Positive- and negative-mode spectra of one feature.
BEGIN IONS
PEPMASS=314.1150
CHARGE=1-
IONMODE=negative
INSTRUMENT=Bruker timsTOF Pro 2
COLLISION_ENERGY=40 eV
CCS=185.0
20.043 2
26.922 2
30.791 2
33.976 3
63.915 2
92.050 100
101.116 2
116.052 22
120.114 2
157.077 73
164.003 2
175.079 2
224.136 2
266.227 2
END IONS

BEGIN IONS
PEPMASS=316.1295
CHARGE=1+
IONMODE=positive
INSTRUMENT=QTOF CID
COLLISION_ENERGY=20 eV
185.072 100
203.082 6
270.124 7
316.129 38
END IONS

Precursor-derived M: 315.1223 from 314.1150 as [M-H]-, 315.1222 from 316.1295 as [M+H]+.
1. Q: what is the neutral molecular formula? C16H17N3O4
2. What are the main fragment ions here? from the [M+H]+ precursor, 270.124 C15H16N3O2+, 185.072 C11H9N2O+
3. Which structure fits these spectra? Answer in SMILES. Cc1cc(C(=O)N2CCOC(C(=O)O)C2)nn1-c1ccccc1
